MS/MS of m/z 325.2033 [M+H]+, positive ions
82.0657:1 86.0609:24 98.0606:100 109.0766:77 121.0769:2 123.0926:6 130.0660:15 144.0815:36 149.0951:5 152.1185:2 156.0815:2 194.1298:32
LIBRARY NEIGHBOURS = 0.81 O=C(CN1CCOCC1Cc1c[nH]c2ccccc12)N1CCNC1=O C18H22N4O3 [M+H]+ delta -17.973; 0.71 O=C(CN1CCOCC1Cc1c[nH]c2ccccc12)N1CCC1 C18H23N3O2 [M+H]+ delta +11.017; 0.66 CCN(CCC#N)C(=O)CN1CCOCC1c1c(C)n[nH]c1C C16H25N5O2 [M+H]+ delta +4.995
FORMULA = C19H24N4O
DIAGNOSTIC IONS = 130.0660 = indolylmethyl (quinolinium)
SMILES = Cn1nccc1CCN1CCOCC1Cc1c[nH]c2ccccc12
INSTRUMENT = Bruker timsTOF Pro 2
COLLISION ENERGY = 40 eV
CCS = 170.2
